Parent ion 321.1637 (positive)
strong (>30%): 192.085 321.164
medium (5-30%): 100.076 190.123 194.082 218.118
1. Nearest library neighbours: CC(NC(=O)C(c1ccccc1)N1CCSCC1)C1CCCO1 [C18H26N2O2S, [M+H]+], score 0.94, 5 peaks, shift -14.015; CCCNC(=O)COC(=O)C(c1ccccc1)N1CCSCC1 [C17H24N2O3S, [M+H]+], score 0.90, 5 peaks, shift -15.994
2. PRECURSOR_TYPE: [M+H]+
3. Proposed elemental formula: C17H24N2O2S
4. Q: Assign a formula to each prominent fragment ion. 218.118 C13H16NO2+, 192.085 C11H14NS+, 190.123 C12H16NO+, 100.076 C5H10NO+
5. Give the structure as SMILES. O=C(NCC1CCCO1)C(c1ccccc1)N1CCSCC1
6. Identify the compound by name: N-[(oxolan-2-yl)methyl]-2-phenyl-2-(thiomorpholin-4-yl)acetamide
7. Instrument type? Bruker timsTOF Pro 2
8. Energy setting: 20 eV
9. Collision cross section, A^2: 178.4
